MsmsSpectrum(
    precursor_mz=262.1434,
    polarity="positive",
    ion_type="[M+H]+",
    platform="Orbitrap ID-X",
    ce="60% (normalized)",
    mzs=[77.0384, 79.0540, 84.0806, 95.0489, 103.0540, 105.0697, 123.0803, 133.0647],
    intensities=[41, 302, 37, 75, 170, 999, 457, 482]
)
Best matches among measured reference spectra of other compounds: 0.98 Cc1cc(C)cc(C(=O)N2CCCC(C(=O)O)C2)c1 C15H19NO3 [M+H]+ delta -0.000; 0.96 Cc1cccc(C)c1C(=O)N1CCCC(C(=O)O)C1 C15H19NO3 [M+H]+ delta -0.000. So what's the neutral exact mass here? 261.1365. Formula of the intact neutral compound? C15H19NO3. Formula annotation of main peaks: 133.0647 C9H9O+; 105.0697 C8H9+; 103.0540 C8H7+; 95.0489 C6H7O+; 84.0806 C5H10N+; 79.0540 C6H7+; 77.0384 C6H5+. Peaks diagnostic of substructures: 84.0806 = tetrahydropyridinium (piperidine type), 77.0384 = phenyl. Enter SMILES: Cc1cc(C)cc(C(=O)N2CCCCC2C(=O)O)c1. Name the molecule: 1-(3,5-DIMETHYLBENZOYL)PIPERIDINE-2-CARBOXYLIC ACID.
